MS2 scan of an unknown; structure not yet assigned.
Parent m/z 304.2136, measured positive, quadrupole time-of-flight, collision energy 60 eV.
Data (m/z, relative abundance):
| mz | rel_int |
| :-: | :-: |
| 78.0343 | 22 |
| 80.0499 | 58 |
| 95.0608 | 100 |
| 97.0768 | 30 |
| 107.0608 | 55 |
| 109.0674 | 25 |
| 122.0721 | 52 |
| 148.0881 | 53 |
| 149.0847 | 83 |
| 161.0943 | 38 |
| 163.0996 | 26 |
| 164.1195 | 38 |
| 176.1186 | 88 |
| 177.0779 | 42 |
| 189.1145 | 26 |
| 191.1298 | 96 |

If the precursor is [M+H]+, then M = 304.2136 - 1.0073 = 303.2063 Da.
Even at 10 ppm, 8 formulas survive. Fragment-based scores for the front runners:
C16H25N5O +1.4 ppm, 97%
C13H26FN5O2 -2.4 ppm, 39%
C14H30N3O2P -4.1 ppm, 39%
C13H29N5OS -9.8 ppm, 26%
Formula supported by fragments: C16H25N5O, +1.4 ppm, RDBE 7.
Annotated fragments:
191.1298 C10H15N4+, loss of C6H11NO
176.1186 C10H14N3+, loss of C6H12N2O
149.0847 C7H9N4+, loss of C9H17NO
148.0881 C8H10N3+, loss of C8H16N2O
107.0608 C6H7N2+, loss of C10H19N3O
95.0608 C5H7N2+, loss of C11H19N3O
80.0499 C5H6N+, loss of C11H20N4O
Q: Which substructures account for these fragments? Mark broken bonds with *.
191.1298 *NCc1cc(C)nc(N2CCCC2)n1
176.1186 *Cc1cc(C)nc(N2CCCC2)n1
148.0881 *c1cc(*)nc(N2CCCC2)n1
107.0608 *Cc1cc(C)nc(*)n1
Formula C16H25N5O - structure Cc1cc(CNC(=O)NC2CC2(C)C)nc(N2CCCC2)n1.
